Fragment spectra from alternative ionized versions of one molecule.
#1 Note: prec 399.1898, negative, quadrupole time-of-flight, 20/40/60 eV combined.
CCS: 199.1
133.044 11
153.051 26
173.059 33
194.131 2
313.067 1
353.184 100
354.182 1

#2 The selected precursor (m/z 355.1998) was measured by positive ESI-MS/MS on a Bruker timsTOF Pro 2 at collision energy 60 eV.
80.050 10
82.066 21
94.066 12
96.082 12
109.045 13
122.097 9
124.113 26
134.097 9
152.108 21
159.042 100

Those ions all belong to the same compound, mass 354.1916 from 399.1898 as [M+HCOO]-; 354.1925 from 355.1998 as [M+H]+.
Question: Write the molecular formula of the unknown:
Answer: C19H25F3N2O
Question: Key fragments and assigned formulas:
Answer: from the [M+H]+ precursor, 159.042 C8H6F3+; 152.108 C9H14NO+; 124.113 C8H14N+; 109.045 C7H6F+; 82.066 C5H8N+
Question: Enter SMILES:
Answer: CC(CNC(=O)C1CCN(C2CC2)CC1)c1ccc(C(F)(F)F)cc1
